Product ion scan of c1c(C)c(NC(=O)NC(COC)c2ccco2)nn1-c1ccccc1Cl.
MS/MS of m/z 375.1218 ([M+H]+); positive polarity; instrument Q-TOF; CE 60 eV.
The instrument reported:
picco 234.0441 int. 0.85
picco 191.0383 int. 0.26
picco 179.0015 int. 0.16
picco 170.0720 int. 0.16
picco 164.0276 int. 0.38
picco 155.0613 int. 1.00
picco 138.0115 int. 0.35
picco 131.0736 int. 0.48
picco 130.0660 int. 0.49
picco 97.0656 int. 0.40
picco 95.0501 int. 0.86
Ion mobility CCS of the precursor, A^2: 188.7
